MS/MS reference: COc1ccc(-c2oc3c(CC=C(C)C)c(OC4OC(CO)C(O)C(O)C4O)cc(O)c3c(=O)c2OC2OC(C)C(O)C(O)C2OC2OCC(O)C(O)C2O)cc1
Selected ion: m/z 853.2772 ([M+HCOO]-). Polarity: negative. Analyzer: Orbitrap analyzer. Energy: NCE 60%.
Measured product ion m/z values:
217.050; 0.20 | 268.037; 0.08 | 280.037; 0.07 | 295.060; 0.11 | 296.032; 0.11 | 297.039; 0.06 | 308.032; 0.18 | 309.040; 0.07 | 309.112; 0.06 | 311.055; 0.11 | 323.054; 0.13 | 323.092; 0.72 | 351.086; 1.00 | 352.094; 0.24 | 366.110; 0.10 | 367.117; 0.08
